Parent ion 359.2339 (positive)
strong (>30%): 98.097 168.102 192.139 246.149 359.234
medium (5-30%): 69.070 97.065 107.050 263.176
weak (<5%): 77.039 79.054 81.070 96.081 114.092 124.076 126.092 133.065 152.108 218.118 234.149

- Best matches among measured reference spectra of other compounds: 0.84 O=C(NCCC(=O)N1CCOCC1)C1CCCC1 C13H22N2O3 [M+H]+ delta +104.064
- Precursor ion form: [M+H]+
- Deduce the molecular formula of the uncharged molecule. C21H30N2O3
- Can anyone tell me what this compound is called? N-{3-oxo-3-[4-(phenoxymethyl)piperidin-1-yl]propyl}cyclopentanecarboxamide
- Molecular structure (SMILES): O=C(NCCC(=O)N1CCC(COc2ccccc2)CC1)C1CCCC1
- Instrument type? Bruker timsTOF Pro 2
- Which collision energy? stepped 20/40/60 eV
- CCS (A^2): 199.1
